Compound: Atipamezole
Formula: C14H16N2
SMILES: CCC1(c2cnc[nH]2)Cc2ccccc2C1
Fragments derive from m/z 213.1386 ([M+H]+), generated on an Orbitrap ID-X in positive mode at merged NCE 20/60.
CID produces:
high, above 30% of base peak: 213.1390 [C14H17N2+]
mid, 5-30%: 69.0447 [C3H5N2+], 91.0544 [C7H7+], 105.0701 [C8H9+], 117.0701 [C9H9+], 130.0780 [C10H10+], 145.1014 [C11H13+], 183.0922 [C12H11N2+]
low, below 5%: 81.0449 [C4H5N2+], 115.0545 [C9H7+], 143.0859 [C11H11+], 169.0765 [C11H9N2+]
